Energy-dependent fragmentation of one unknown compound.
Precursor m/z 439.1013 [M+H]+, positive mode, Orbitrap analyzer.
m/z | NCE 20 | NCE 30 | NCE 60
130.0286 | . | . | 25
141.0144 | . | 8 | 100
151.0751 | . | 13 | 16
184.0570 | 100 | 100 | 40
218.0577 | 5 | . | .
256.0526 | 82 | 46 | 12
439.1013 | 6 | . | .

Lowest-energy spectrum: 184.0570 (C9H8F2NO+) on top. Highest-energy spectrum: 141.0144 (C7H3F2O+) on top.
1. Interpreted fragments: 256.0526 C15H11ClNO+, 184.0570 C9H8F2NO+, 141.0144 C7H3F2O+, 130.0286 C8H4NO+
2. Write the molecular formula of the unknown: C24H17ClF2N2O2
3. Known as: (R)-VU 6008667
4. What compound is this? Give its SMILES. Cc1cc(C23c4ccccc4C(=O)N2CCN3C(=O)c2ccc(F)c(F)c2)ccc1Cl
